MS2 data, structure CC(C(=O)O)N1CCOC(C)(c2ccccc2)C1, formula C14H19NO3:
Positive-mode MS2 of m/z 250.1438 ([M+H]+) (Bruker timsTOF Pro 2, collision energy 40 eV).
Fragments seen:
#m/e	Relative intensity	Annotation
91.055	17	C7H7+
105.071	5	C8H9+
115.055	19	C9H7+
117.071	21	C9H9+
119.083	3
128.063	6	C10H8+
129.071	28	C10H9+
130.068	10
131.074	27	C9H9N+
133.089	7	C9H11N+
134.096	3	C9H12N+
143.086	3	C11H11+
144.082	24	C10H10N+
146.097	100	C10H12N+
158.097	3	C11H12N+
160.113	9	C11H14N+
177.115	5	C11H15NO+
CCS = 154.1
